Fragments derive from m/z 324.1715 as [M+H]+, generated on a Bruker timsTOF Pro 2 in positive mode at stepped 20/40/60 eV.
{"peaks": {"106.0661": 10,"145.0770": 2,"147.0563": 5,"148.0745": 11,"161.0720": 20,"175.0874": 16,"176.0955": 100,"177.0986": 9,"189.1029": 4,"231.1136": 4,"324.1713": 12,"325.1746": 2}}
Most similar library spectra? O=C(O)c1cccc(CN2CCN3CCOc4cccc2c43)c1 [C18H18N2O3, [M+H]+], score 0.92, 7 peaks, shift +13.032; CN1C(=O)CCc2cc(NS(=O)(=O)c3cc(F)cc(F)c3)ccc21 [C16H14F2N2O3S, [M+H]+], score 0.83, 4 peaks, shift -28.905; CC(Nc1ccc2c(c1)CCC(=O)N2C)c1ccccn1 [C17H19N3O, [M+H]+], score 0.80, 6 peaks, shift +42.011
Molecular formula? C19H21N3O2
Report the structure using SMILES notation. CC(=O)Nc1ccccc1CN1CCN2CCOc3cccc1c32
